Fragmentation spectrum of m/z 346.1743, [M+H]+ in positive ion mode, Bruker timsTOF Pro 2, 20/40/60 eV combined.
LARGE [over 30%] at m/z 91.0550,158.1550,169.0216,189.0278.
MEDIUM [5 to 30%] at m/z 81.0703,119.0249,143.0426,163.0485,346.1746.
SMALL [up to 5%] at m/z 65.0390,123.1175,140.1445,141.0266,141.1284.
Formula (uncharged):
C16H22F3N3O2
Give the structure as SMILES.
FC(F)(F)c1ccc(NC(=O)N2CCCC2(CO)CC(C)C)cn1
